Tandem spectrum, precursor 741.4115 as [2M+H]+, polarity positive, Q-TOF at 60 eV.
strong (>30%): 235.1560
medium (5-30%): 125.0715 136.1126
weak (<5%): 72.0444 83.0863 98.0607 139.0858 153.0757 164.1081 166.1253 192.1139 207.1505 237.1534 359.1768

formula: C20H26N4O3
smiles: COc1ccc2c(c1)OCCN(C(=O)c1nnn(CC3CCCC3)c1C)C2
